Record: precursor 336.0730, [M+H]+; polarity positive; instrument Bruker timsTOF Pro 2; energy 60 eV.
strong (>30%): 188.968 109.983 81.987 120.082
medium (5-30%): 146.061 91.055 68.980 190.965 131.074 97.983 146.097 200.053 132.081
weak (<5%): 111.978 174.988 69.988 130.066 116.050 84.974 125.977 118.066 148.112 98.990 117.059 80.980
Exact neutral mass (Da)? 335.0650. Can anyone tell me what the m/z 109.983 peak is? C5H2OS+. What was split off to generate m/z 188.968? C10H13N. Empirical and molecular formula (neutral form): C16H17NO3S2. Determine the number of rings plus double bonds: 9. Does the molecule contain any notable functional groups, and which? amide, benzene ring, thiophene. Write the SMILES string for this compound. Cc1ccc2c(c1)N(C(=O)c1csc(S(C)(=O)=O)c1)CCC2. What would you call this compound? 1-(5-methanesulfonylthiophene-3-carbonyl)-7-methyl-1,2,3,4-tetrahydroquinoline.
